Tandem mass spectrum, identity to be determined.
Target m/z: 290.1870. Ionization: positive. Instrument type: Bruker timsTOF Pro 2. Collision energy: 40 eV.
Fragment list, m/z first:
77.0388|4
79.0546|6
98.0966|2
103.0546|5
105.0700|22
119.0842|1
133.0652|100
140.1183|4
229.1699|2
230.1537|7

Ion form [M+H]+; neutral M computed as 290.1870 - 1.0073 = 289.1797.
Exam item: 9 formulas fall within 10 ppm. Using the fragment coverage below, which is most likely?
C9H23N9S 0.0 ppm, 25%
C13H24FN3O3 -1.5 ppm, 14%
C16H23N3O2 +2.4 ppm, 99%
C11H24ClN7 +5.4 ppm, 73%
C9H20FN9O +7.7 ppm, 30%
No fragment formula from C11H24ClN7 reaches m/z 230.1537, yet C16H23N3O2 explains it as C15H20NO+.
We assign C16H23N3O2, which fits the MS/MS peaks best (+2.4 ppm; RDBE = 7).
Fragment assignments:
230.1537 C15H20NO+, loss of CH4N2O
140.1183 C7H14N3+, loss of C9H10O2
133.0652 C9H9O+, loss of C7H15N3O
105.0700 C8H9+, loss of C8H15N3O2
103.0546 C8H7+, loss of C8H17N3O2
79.0546 C6H7+, loss of C10H17N3O2
77.0388 C6H5+, loss of C10H19N3O2; phenyl
For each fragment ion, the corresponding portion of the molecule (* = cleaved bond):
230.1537 *CC1CCCCN1C(=O)c1ccc(CC)cc1
133.0652 *C(=O)c1ccc(CC)cc1
105.0700 *c1ccc(CC)cc1
103.0546 *c1ccc(CC)cc1
Conclusion: {[1-(4-ethylbenzoyl)piperidin-2-yl]methyl}urea, C16H23N3O2, CCc1ccc(C(=O)N2CCCCC2CNC(N)=O)cc1.
